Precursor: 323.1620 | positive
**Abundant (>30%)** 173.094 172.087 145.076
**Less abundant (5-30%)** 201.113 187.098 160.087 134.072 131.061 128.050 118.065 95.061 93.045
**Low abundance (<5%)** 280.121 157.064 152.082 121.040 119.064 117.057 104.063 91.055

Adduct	[M+H]+
Neutral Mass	322.1542
Candidate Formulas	C17H18N6O (+1.6 ppm), C14H19FN6O2 (-2.0 ppm), C16H23ClN4O (-4.1 ppm), C16H28ClFOS (+4.3 ppm), C13H26N2O5S (-4.7 ppm); 40 CHNOPSFCl formulas within 10 ppm
Formula	C17H18N6O
Fragments	172.087 C10H10N3+, 160.087 C9H10N3+, 95.061 C5H7N2+
Smiles	O=C(c1cnc(C)cn1)N(C)C(C)c1ccc(-n2cncn2)cc1
Instrument	Bruker timsTOF Pro 2
Collision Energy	40 eV
Ccs	191.4
